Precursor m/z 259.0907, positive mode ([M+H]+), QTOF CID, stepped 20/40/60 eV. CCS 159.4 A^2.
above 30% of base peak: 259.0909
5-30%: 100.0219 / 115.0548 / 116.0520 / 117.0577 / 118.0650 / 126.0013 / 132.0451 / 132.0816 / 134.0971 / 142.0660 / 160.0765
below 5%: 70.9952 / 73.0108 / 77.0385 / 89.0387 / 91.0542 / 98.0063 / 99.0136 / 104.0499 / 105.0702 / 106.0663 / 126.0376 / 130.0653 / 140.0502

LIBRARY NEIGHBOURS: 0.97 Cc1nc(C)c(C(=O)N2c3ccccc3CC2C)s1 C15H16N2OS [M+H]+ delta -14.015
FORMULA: C14H14N2OS
FRAGMENTS: 132.0816 C9H10N+; 117.0577 C8H7N+; 115.0548 C9H7+
GROUPS: amide, benzene ring, thiazole
SMILES: Cc1ncsc1C(=O)N1c2ccccc2CC1C
